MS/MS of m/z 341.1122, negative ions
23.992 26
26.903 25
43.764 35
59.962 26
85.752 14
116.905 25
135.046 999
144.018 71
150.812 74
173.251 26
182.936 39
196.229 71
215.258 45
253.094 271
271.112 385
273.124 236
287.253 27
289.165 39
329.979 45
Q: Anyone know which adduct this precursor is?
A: [M-H]-
Q: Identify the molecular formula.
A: C16H17F3N2O3
Q: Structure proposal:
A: Cc1ccc(-c2cnc(CCC(=O)NCC(O)C(F)(F)F)o2)cc1
Q: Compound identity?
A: 3-[5-(4-methylphenyl)-1,3-oxazol-2-yl]-N-(3,3,3-trifluoro-2-hydroxypropyl)propanamide
Q: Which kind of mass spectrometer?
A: Bruker timsTOF Pro 2
Q: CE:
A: 20 eV
Q: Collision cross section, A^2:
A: 188.0
